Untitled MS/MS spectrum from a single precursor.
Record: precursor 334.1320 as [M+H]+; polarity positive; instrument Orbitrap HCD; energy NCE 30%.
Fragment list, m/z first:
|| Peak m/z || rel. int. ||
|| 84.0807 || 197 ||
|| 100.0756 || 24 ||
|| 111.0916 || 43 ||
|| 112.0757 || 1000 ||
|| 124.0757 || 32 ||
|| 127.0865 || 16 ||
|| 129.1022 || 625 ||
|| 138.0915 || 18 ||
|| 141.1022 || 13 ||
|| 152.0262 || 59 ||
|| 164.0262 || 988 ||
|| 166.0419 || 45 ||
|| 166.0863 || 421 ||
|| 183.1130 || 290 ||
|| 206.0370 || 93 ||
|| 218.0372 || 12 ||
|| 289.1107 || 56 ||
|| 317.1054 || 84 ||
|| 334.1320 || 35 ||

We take [M+H]+, so the intact neutral weighs 334.1320 - 1.0073 = 333.1247 Da.
Of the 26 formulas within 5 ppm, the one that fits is C17H20ClN3O2 (+1.0 ppm, RDBE 9).
Annotated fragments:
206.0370 C11H9ClNO+, loss of C6H12N2O
183.1130 C9H15N2O2+, loss of C8H6ClN
166.0863 C9H12NO2+, loss of C8H9ClN2
164.0262 C9H7ClN+, loss of C8H14N2O2
129.1022 C6H13N2O+, loss of C11H8ClNO
112.0757 C6H10NO+, loss of C11H11ClN2O
84.0807 C5H10N+, loss of C12H11ClN2O2; tetrahydropyridinium (piperidine type)
Fragment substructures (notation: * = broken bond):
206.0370 *C(=O)CCn1ccc2cc(Cl)ccc21
183.1130 *CCC(=O)N1CCCC(C(N)=O)C1
166.0863 *CCC(=O)N1CCCC(C(*)=O)C1
164.0262 *Cn1ccc2cc(Cl)ccc21
Taken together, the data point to NC(=O)C1CCCN(C(=O)CCn2ccc3cc(Cl)ccc32)C1 (C17H20ClN3O2).
